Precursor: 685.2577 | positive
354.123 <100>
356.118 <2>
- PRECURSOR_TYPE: [2M+Na]+
- Give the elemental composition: C17H18FN3O3
- Label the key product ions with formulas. 354.123 C17H18FN3NaO3+
- MS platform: Bruker timsTOF Pro 2
- Energy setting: 60 eV
- Collision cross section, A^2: 248.7
